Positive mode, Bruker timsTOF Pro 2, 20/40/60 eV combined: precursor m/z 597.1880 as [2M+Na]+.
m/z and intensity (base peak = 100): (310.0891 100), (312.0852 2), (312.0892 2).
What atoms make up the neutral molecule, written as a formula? C13H18FNO3S
